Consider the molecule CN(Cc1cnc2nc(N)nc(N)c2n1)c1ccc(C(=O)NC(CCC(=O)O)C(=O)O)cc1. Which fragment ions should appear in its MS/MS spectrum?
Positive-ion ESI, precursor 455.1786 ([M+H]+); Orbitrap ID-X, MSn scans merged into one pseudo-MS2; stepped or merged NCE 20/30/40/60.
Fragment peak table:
**intense (above 30% of base peak)** 134.0599 [C8H8NO+] 175.0727 [C7H7N6+] 308.1256 [C15H14N7O+]
**moderate (5-30%)** 65.0385 79.0542 [C6H7+] 133.0508 148.0617 [C6H6N5+] 176.0806 [C7H8N6+]
